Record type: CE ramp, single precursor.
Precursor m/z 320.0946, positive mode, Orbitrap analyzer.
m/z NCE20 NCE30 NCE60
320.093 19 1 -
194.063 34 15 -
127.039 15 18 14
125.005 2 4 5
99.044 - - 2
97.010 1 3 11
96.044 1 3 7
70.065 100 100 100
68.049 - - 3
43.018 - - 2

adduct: [M+H]+
fragments: 194.063 C10H12NOS+, 127.039 C6H7O3+, 97.010 C5H5S+, 70.065 C4H8N+
formula: C16H17NO4S
smiles: Cc1cc(OC2CCN(C(=O)Cc3cccs3)C2)cc(=O)o1
